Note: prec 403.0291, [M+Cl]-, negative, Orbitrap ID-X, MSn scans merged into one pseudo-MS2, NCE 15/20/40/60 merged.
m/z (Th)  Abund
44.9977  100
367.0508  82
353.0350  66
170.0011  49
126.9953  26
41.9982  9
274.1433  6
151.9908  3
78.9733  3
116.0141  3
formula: C16H17ClN2O4S
fragments: 367.0508 C16H16ClN2O4S-, 170.0011 C7H5ClNO2-, 151.9908 C7H3ClNO-, 126.9953 C6H4ClO-, 41.9982 CNO-
neutral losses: ClH (hydrogen chloride) to 367.0508
class: Benzenoids > Benzene and substituted derivatives > Benzenesulfonamides
smiles: O(C)c1ccc(Cl)cc1C(=O)NCCc1ccc(S(N)(=O)=O)cc1
